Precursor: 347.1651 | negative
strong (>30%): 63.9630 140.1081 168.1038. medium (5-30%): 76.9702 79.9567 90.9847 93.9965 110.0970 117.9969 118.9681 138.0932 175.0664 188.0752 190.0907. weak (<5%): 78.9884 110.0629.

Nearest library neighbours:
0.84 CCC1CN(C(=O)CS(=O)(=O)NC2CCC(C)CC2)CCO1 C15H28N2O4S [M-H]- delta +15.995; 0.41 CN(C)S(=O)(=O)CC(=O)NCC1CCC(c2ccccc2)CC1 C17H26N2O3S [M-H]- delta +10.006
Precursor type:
[M-H]-
Q: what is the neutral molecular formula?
C15H28N2O5S
Structural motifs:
amide, alcohol, methoxy, sulfonamide, pyrrolidine
Canonical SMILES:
COC1CC(CO)N(C(=O)CS(=O)(=O)NC2CCC(C)CC2)C1
Which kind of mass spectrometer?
Bruker timsTOF Pro 2
Which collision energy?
60 eV
CCS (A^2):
180.7
